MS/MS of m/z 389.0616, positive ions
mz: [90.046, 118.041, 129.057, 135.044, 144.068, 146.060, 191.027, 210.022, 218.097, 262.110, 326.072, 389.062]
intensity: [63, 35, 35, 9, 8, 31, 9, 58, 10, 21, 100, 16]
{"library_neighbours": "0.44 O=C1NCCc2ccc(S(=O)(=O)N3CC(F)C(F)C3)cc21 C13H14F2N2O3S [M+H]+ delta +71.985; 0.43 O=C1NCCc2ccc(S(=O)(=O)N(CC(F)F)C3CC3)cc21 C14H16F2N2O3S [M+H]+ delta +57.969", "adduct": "[M+H]+", "candidate_formulas": "C18H11ClF2N4O2 (+1.2 ppm), C18H16N2O4S2 (-2.1 ppm), C12H22Cl2N4O2S2 (-4.6 ppm); 110 CHNOPSFCl formulas within 5 ppm", "formula": "C18H16N2O4S2", "fragments": "326.072 C17H14N2O3S+; 191.027 C9H7N2OS+; 129.057 C9H7N+; 118.041 C8H6O+; 90.046 C7H6+", "rdbe": "12", "smiles": "C[S+]([O-])Cc1cccc(C(=O)NS(=O)(=O)c2cccc3ncccc23)c1", "instrument": "Orbitrap ID-X, MSn scans merged into one pseudo-MS2", "collision_energy": "stepped or merged NCE 15/20/40/60"}
